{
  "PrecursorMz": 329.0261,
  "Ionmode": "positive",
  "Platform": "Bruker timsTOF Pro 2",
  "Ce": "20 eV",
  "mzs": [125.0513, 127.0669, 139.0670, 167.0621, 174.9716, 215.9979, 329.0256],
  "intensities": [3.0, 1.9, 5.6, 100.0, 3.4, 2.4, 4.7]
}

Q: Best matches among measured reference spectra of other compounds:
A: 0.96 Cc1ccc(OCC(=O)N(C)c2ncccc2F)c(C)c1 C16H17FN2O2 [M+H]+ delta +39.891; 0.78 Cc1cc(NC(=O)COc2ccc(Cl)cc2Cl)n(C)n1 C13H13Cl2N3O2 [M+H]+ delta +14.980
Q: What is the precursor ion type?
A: [M+H]+
Q: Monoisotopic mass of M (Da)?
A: 328.0182
Q: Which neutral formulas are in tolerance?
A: C14H11Cl2FN2O2 (+2.0 ppm), C8H15ClF2O7S (-2.1 ppm), C7H12F3O9P (+5.2 ppm); 115 CHNOPSFCl formulas within 10 ppm
Q: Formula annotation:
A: C14H11Cl2FN2O2
Q: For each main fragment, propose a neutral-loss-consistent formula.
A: 174.9716 C7H5Cl2O+; 139.0670 C7H8FN2+; 125.0513 C6H6FN2+
Q: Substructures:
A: amide, benzene ring, pyridine, aryl fluoride, aryl chloride
Q: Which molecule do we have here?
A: 2-(2,4-dichlorophenoxy)-N-(3-fluoropyridin-2-yl)-N-methylacetamide
Q: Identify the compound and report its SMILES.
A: CN(C(=O)COc1ccc(Cl)cc1Cl)c1ncccc1F
